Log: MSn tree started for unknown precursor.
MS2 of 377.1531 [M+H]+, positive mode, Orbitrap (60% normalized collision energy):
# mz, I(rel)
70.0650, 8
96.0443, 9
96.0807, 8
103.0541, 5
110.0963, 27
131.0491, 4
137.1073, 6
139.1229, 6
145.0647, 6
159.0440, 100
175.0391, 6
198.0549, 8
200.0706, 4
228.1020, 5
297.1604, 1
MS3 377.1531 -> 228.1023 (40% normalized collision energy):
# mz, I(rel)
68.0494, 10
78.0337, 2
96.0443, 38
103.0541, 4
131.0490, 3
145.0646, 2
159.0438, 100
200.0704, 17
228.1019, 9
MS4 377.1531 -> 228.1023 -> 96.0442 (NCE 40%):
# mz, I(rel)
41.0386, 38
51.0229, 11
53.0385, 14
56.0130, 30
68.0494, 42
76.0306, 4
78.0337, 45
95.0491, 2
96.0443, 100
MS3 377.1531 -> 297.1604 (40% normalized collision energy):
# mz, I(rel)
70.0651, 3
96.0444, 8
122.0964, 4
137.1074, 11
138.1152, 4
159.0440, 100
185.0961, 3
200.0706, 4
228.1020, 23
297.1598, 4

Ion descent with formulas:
C19H25N2O4S+ -(C5H11NO2S)-> C14H14NO2+ -(C9H8O)-> C5H6NO+
C19H25N2O4S+ -(CH4O2S)-> C18H21N2O2+
1. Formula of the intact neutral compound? C19H24N2O4S
2. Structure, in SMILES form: CS(=O)(=O)Cc1c(C(=O)N2CCC(N3CCCC3)C2)oc2ccccc12
3. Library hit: 1'-[3-(methanesulfonylmethyl)-1-benzofuran-2-carbonyl]-1,3'-bipyrrolidine
